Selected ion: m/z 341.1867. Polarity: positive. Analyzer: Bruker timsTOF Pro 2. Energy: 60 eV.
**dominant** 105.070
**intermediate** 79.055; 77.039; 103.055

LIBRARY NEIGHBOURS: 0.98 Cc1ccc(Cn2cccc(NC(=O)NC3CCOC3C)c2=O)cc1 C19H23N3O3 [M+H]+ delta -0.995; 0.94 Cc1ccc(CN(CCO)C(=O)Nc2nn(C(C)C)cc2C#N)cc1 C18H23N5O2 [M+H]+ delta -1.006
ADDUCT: [M+H]+
FORMULA: C20H24N2O3
FRAGMENTS: 105.070 C8H9+; 103.055 C8H7+; 79.055 C6H7+; 77.039 C6H5+
SMILES: c1ccc(C(=O)N2CCC(OC)CC2)c(=O)n1Cc1cccc(C)c1
NAME: 3-(4-methoxypiperidine-1-carbonyl)-1-[(3-methylphenyl)methyl]-1,2-dihydropyridin-2-one
